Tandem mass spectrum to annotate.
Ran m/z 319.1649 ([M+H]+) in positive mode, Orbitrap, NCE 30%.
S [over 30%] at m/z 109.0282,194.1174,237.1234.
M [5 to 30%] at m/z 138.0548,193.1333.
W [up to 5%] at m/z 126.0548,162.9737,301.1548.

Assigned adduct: [M+H]+. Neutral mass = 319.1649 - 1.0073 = 318.1576 Da.
Note: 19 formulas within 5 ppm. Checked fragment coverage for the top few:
C17H22N2O4 -1.0 ppm, 99%
C12H23ClN6O2 +1.6 ppm, 99%
C11H23N6O3P +2.2 ppm, 99%
Candidate C17H22N2O4 preferred (-1.0 ppm, RDBE 8); candidates such as C12H23ClN6O2 achieve the same coverage only with more heteroatom kinds.
Sub-formulas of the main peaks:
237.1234 C12H17N2O3+, loss of C5H6O
194.1174 C11H16NO2+, loss of C6H7NO2
193.1333 C11H17N2O+, loss of C6H6O3
138.0548 C7H8NO2+, loss of C10H15NO2
109.0282 C6H5O2+, loss of C11H18N2O2
It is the C17H22N2O4 compound drawn as Cc1ccc(C(=O)NCC(C)(C)CNC(=O)c2ccc(C)o2)o1.
Closely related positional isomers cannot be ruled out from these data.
